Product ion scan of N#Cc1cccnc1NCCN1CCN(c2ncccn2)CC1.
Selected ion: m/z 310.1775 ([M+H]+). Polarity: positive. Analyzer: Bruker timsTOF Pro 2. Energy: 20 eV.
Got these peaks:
Big peaks, 30-100% | 146.072 [C8H8N3+] 310.178 [C16H20N7+]
Mid-size peaks, 5-30% | 191.130 [C10H15N4+] 122.072 [C6H8N3+]
Small peaks, 0-5% | 148.086 [C8H10N3+]
